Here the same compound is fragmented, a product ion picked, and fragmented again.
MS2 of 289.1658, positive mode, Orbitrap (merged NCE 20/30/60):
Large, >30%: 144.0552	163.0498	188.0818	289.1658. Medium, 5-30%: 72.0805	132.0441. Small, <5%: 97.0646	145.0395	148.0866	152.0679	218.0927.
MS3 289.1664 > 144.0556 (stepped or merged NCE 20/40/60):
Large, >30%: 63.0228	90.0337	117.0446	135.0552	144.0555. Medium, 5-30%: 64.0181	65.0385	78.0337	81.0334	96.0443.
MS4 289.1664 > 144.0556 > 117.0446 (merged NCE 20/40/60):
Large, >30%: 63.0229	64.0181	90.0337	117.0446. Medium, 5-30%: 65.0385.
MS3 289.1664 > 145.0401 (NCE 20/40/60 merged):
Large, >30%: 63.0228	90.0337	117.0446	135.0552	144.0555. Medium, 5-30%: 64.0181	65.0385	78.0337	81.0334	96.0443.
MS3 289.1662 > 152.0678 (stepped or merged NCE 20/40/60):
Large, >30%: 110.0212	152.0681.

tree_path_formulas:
C15H21N4O2+ -(C7H15NO2)-> C8H6N3+ -(CHN)-> C7H5N2+
C15H21N4O2+ -(C7H16N2O)-> C8H5N2O+
Adduct	[M+H]+
Formula	C15H20N4O2
Smiles	CC1COCCN1CCNC(=O)c1cn2ccccc2n1
